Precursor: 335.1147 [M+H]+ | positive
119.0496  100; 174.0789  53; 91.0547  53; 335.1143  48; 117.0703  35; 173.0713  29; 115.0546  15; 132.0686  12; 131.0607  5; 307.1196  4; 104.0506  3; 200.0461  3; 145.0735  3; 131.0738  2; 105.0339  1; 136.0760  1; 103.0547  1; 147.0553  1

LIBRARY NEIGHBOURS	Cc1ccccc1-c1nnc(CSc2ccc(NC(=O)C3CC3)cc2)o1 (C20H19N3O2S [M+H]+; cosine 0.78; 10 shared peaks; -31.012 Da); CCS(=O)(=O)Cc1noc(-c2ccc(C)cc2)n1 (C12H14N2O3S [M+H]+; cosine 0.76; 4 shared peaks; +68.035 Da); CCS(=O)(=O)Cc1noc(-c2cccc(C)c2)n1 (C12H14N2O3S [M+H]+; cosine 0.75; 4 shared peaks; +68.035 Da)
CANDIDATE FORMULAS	C16H19N2O4P (-2.5 ppm), C18H14N4O3 (+2.5 ppm), C18H14F4N2 (-5.7 ppm), C13H23ClN4S2 (+6.5 ppm), C8H24ClN6O2PS (-10.0 ppm); 79 CHNOPSFCl formulas within 10 ppm
FORMULA	C18H14N4O3
FRAGMENTS	174.0789 C10H10N2O+, 173.0713 C10H9N2O+, 91.0547 C7H7+
SMILES	C(Oc1cccc(-c2nnco2)c1)c1nnc(-c2cccc(C)c2)o1
INSTRUMENT	Bruker timsTOF Pro 2
COLLISION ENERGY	20/40/60 eV combined
CCS	178.1
